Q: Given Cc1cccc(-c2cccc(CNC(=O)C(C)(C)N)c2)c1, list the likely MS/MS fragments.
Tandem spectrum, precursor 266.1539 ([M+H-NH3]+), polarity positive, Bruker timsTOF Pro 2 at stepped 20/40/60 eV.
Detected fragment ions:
# abundant (30-100%)
165.071	166.079	181.102
# less abundant (5-30%)
77.039	116.061
# low abundance (0-5%)
141.070	142.077	266.155
